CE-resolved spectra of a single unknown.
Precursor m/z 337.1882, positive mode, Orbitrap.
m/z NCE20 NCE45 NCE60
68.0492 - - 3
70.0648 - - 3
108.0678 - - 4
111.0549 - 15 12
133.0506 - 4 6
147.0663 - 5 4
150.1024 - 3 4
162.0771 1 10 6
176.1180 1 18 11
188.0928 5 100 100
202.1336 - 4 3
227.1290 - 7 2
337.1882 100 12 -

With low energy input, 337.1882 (C17H21N8+) is the prominent product ion; with high energy input, 188.0928 (C9H10N5+) is.
Q: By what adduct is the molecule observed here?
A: [M+H]+
Q: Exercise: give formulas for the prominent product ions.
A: 188.0928 C9H10N5+, 176.1180 C10H14N3+
Q: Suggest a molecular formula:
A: C17H20N8
Q: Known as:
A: 2-cyclopropyl-4-methyl-6-(4-{1H-pyrazolo[3,4-d]pyrimidin-4-yl}piperazin-1-yl)pyrimidine
Q: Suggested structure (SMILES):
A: Cc1cc(N2CCN(c3ncnc4[nH]ncc34)CC2)nc(C2CC2)n1
